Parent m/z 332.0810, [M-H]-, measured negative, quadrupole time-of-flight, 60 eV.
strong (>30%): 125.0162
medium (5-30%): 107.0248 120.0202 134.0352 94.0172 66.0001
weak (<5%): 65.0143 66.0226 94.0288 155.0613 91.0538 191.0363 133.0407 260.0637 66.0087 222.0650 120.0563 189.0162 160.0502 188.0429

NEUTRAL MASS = 333.0880
PRECURSOR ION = C16H15ClN3O3-
FRAGMENTS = 134.0352 C6H4N3O-; 125.0162 C7H6Cl-; 120.0202 C5H2N3O-; 107.0248 C5H3N2O-; 66.0001 C3NO-
FORMULA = C16H16ClN3O3
RDBE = 10
GROUPS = carboxylic acid, amide, benzene ring, pyrazole, aryl chloride
SMILES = C(=O)(O)C1(NC(=O)c2cnn(Cc3ccccc3Cl)c2)CCC1
